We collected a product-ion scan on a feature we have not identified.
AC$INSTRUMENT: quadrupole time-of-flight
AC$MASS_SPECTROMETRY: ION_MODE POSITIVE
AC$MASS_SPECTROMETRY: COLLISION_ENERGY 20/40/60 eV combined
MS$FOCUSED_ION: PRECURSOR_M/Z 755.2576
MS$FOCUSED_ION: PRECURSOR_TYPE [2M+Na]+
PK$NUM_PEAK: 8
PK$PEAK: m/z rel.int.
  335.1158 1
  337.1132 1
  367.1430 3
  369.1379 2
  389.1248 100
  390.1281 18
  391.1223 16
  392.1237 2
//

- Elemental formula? C18H23ClN2O4
- Structure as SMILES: COCCC1COCCN1C(=O)C1CCN(c2ccc(Cl)cc2)C1=O
